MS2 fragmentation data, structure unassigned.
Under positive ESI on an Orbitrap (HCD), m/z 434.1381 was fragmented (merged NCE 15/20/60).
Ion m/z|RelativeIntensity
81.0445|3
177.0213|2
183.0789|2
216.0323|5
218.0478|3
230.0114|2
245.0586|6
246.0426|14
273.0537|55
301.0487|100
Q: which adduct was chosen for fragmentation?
[M+H]+
What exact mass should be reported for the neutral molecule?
433.1306
Which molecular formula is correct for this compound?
C23H20ClN5O2
Best-matching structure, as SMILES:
Cc1nn(CC(=O)N2CCCc3ccccc32)c(=O)c2c1cnn2-c1cccc(Cl)c1
